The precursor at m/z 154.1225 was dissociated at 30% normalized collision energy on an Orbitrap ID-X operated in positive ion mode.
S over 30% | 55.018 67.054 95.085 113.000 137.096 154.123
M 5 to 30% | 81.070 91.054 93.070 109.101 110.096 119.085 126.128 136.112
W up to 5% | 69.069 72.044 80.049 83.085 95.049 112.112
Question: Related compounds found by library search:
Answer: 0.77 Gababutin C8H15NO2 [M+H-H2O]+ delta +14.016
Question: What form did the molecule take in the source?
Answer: [M+H-H2O]+
Question: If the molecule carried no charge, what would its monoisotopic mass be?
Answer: 171.1259
Question: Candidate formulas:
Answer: C9H17NO2 (-0.8 ppm)
Question: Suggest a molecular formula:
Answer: C9H17NO2
Question: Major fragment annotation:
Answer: 137.096 C9H13O+; 67.054 C5H7+; 55.018 C3H3O+
Question: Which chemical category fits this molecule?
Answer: Amino acids, peptides, and analogues
Question: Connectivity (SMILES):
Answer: NCC1(CC(=O)O)CCCCC1
Question: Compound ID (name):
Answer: gabapentin
